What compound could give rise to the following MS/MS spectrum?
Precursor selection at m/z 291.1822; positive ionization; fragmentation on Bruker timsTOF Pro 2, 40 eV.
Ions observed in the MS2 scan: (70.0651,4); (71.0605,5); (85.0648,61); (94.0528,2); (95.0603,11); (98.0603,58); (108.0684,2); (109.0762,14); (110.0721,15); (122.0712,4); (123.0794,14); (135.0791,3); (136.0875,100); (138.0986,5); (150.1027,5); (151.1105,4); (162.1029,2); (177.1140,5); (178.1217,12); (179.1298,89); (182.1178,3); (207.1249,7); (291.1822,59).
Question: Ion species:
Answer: [M+H]+
Question: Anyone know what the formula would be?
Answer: C15H22N4O2
Question: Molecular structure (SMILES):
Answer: Cc1nccc(N2CCN(C(=O)C3(C)CCCO3)CC2)n1
Question: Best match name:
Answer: 2-methyl-4-[4-(2-methyloxolane-2-carbonyl)piperazin-1-yl]pyrimidine
